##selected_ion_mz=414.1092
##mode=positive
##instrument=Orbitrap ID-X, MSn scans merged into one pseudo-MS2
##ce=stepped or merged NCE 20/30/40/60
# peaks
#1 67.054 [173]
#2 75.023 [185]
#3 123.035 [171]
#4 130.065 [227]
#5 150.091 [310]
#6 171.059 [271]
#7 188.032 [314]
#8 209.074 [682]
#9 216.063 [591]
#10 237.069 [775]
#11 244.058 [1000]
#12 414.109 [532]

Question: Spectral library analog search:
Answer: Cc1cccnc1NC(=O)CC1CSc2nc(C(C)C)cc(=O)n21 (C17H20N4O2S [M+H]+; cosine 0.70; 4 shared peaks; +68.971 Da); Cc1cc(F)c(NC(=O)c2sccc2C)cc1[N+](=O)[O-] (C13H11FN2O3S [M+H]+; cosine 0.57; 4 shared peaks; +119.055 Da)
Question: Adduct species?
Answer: [M+H]+
Question: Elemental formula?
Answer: C18H18F3N3O3S
Question: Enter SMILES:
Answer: CC(C)c1cc(=O)n2c(n1)SCC2CC(=O)Nc1ccc(OC(F)(F)F)cc1
